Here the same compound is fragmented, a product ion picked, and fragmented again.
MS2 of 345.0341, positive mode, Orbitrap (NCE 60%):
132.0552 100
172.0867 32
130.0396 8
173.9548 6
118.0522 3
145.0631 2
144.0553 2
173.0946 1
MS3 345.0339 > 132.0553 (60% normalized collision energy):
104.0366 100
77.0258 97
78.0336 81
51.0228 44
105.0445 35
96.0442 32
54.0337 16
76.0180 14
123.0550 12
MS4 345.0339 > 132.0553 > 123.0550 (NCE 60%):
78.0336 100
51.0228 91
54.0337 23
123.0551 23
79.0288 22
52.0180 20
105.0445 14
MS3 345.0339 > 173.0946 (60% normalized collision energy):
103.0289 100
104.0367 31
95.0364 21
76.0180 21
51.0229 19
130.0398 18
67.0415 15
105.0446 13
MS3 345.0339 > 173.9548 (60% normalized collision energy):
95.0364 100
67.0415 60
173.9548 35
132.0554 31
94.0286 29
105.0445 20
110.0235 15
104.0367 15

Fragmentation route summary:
C15H14BrN4O+ -(C8H8BrNO)-> C7H6N3+
C15H14BrN4O+ -(C5H3BrNO)-> C10H11N3+
C15H14BrN4O+ -(C10H9N3)-> C5H5BrNO+
ADDUCT: [M+H]+
FORMULA: C15H13BrN4O
SMILES: c1(OC2CCN(c3ccnc(C#N)c3)C2)ccncc1Br
NAME: 4-{3-[(3-bromopyridin-4-yl)oxy]pyrrolidin-1-yl}pyridine-2-carbonitrile
